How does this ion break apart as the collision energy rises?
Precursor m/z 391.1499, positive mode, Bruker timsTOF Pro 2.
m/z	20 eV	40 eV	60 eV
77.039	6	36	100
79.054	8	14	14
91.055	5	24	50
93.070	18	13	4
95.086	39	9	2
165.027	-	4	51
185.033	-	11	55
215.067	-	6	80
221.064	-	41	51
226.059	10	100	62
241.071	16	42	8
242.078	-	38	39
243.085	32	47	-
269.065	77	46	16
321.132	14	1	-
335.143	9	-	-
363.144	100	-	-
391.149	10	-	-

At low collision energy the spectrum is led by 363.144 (C18H18F3N4O+); at high energy, 77.039 (C6H5+) takes over.
In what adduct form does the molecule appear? [M+H]+
Predicted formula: C18H17F3N6O
What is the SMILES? C#CCCC1(CCC(=O)Nc2cc(-c3n[nH]c(C)n3)cc(C(F)(F)F)c2)N=N1
